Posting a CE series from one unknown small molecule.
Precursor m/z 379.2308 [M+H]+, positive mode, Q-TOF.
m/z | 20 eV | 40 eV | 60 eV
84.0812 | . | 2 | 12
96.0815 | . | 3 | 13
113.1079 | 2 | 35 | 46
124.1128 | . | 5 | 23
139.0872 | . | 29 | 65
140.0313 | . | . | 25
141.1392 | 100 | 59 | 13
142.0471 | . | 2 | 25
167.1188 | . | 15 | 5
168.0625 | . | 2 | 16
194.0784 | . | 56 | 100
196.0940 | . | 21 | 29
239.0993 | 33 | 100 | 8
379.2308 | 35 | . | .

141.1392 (C8H17N2+) rules the low-energy spectrum, and 194.0784 (C11H10F2N+) rules the high-energy one.
1. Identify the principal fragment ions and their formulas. 239.0993 C12H13F2N2O+; 196.0940 C11H12F2N+; 194.0784 C11H10F2N+; 168.0625 C9H8F2N+; 167.1188 C9H15N2O+; 142.0471 C7H6F2N+; 141.1392 C8H17N2+; 140.0313 C7H4F2N+
2. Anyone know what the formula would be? C20H28F2N4O
3. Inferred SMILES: O=C(NCC1CCN(c2ccc(F)c(F)c2)C1)N1CCC(N2CCCC2)C1
